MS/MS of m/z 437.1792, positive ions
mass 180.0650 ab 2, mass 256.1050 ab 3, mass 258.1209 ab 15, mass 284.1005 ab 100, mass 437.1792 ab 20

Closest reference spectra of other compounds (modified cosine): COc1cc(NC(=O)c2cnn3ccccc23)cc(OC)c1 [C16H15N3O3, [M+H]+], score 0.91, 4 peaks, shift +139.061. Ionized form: [M+H]+. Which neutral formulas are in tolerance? C26H26ClFN2O (+0.4 ppm), C21H23F3N4O3 (-0.7 ppm), C19H23ClF2N8 (+3.9 ppm); 102 CHNOPSFCl formulas within 5 ppm. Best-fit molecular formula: C21H23F3N4O3. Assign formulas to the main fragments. 284.1005 C13H13F3N3O+, 258.1209 C12H15F3N3+. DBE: 11. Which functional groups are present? methoxy, urea, benzene ring, pyridine, pyrrolidine, trifluoromethyl. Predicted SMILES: N1(C(=O)Nc2cccc(OC)c2OC)CCC2CN(c3ccc(C(F)(F)F)cn3)CC21. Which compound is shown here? N-(2,3-dimethoxyphenyl)-5-[5-(trifluoromethyl)pyridin-2-yl]-octahydropyrrolo[3,4-b]pyrrole-1-carboxamide. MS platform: Orbitrap ID-X. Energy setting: NCE 20%.
